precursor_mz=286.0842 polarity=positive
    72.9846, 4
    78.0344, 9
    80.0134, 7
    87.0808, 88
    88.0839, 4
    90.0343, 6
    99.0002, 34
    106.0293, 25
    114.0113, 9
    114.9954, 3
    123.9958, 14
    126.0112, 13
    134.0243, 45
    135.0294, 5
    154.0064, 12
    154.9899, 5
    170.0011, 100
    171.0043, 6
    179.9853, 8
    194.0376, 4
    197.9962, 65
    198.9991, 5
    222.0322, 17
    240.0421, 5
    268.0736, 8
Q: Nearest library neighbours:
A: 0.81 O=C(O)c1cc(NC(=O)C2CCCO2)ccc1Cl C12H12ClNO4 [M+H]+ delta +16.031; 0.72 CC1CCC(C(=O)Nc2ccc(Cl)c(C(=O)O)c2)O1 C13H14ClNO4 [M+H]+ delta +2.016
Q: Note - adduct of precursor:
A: [M+H]+
Q: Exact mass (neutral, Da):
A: 285.0768
Q: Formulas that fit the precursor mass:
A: C13H16ClNO4 (+0.5 ppm), C14H11F4NO (-2.6 ppm), C7H8F5N7 (+2.8 ppm), C10H13FN5O2P (-7.6 ppm); 34 CHNOPSFCl formulas within 10 ppm
Q: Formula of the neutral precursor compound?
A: C13H16ClNO4
Q: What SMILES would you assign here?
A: c1cc(NC(=O)C(CC)OCC)cc(C(=O)O)c1Cl
Q: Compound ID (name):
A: 2-chloro-5-(2-ethoxybutanamido)benzoic acid
Q: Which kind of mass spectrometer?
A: Bruker timsTOF Pro 2
Q: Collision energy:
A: 20/40/60 eV combined
Q: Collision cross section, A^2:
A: 167.7
